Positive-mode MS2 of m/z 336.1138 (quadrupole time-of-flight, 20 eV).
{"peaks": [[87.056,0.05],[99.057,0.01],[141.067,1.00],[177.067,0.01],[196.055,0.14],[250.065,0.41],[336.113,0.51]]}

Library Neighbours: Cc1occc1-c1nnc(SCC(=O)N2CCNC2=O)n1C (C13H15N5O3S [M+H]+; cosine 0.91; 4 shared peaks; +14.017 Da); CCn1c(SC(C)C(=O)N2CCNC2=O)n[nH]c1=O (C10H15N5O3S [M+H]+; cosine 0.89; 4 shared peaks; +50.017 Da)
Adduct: [M+H]+
Formula: C14H17N5O3S
Smiles: n1nc(SC(C)C(=O)N2CCNC2=O)n(C)c1-c1ccoc1C
